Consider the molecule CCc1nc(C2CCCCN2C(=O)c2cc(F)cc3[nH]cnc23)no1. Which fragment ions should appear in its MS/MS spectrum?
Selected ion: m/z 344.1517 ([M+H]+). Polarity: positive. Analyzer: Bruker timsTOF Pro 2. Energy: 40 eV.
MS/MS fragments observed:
- Tall (30-100%): 163.031 [C8H4FN2O+]
- Medium (5-30%): 135.036 [C7H4FN2+]
- Short (0-5%): 181.041
Ion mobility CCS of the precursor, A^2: 181.8
